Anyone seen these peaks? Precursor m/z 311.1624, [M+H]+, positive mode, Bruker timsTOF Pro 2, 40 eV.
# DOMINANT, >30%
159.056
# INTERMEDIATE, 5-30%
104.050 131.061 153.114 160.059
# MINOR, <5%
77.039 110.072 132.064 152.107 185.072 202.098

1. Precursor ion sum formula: C16H19N6O+
2. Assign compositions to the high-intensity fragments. 159.056 C9H7N2O+; 153.114 C7H13N4+; 131.061 C8H7N2+
3. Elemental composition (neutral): C16H18N6O
4. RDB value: 11
5. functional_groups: amide; benzene ring; pyrazole
6. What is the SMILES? CCc1nnc2n1CCN(C(=O)c1cc(C)cc3c[nH]nc13)C2
